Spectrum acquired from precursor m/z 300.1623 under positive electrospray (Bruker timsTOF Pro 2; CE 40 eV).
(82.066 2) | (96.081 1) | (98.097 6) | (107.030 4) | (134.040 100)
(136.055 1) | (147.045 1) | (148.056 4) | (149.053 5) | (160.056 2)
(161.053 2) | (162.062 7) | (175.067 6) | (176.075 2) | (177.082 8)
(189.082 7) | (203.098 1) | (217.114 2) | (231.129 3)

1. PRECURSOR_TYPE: [M+H]+
2. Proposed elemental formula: C16H18FN5
3. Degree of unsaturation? 10
4. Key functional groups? tertiary amine; nitrile; benzene ring; piperidine; aryl fluoride
5. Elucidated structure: N#Cc1cc(F)ccc1CN1CCCC(Cn2ccnn2)C1
